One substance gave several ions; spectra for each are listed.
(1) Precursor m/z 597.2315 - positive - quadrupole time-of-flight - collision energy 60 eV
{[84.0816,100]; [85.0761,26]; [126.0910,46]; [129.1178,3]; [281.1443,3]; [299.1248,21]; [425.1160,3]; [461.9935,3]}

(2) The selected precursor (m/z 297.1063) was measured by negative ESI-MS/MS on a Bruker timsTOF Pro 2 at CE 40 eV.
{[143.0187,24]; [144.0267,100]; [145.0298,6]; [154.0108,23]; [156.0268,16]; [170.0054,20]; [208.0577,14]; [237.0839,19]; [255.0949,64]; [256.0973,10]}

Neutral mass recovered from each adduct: 298.1121 from 597.2315 as [2M+H]+; 298.1136 from 297.1063 as [M-H]-.
formula	C14H16F2N2O3
fragments	from the [2M+H]+ precursor, 126.0910 C7H12NO+, 84.0816 C5H10N+
smiles	CC(=O)N1CCC(C)(C(=O)Nc2cc(F)cc(F)c2O)C1
name	1-acetyl-N-(3,5-difluoro-2-hydroxyphenyl)-3-methylpyrrolidine-3-carboxamide
